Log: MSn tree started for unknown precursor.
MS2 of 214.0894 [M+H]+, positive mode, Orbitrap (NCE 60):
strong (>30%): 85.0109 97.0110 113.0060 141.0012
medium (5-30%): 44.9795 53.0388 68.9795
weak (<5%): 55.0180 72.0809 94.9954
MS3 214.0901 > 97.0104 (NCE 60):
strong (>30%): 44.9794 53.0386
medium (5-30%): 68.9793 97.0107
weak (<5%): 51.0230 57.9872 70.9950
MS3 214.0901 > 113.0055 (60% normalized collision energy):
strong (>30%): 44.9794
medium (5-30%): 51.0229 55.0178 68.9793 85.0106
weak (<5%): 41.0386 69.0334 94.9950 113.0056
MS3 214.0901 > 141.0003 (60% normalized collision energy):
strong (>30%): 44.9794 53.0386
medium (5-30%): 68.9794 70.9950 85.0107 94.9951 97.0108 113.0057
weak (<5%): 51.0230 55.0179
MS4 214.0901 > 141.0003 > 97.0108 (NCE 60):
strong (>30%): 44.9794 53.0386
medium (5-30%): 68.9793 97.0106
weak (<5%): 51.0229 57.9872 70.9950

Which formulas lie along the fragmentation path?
C10H16NO2S+ -(C5H11NO2)-> C5H5S+
C10H16NO2S+ -(C5H11NO)-> C5H5OS+
C10H16NO2S+ -(C4H11N)-> C6H5O2S+ -(CO2)-> C5H5S+
1. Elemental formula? C10H15NO2S
2. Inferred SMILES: CCN(CC)Cc1ccc(C(=O)O)s1
